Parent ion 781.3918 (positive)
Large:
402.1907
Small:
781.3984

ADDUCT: [2M+Na]+
FORMULA: C21H25N5O2
FRAGMENTS: 402.1907 C21H25N5NaO2+
RDBE: 12
INSTRUMENT: Bruker timsTOF Pro 2
COLLISION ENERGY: stepped 20/40/60 eV
CCS: 281.2
